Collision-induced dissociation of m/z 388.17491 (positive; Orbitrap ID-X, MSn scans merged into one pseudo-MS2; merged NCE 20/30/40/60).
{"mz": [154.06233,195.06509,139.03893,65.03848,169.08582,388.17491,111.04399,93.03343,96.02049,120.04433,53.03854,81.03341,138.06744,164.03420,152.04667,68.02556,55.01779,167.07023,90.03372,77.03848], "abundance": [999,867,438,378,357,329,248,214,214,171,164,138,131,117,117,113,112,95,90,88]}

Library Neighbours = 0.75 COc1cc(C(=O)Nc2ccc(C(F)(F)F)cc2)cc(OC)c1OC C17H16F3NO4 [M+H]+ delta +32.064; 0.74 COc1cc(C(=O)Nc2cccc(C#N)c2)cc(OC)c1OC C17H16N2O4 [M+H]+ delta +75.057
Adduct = [M+H]+
Candidate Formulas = C21H25NO6 (-1.4 ppm), C15H34NO4PS2 (+2.4 ppm), C19H24F3NO4 (+4.9 ppm); 41 CHNOPSFCl formulas within 5 ppm
Formula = C21H25NO6
Fragments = 195.06509 C10H11O4+; 169.08582 C9H13O3+; 154.06233 C8H10O3+; 138.06744 C8H10O2+; 120.04433 C7H6NO+; 93.03343 C6H5O+; 81.03341 C5H5O+; 53.03854 C4H5+
Smiles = COc1cc(C(=O)Nc2ccc(C(=O)OCC(C)C)cc2)cc(OC)c1OC
Name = Isobutyl 4-(3,4,5-trimethoxybenzamido)benzoate
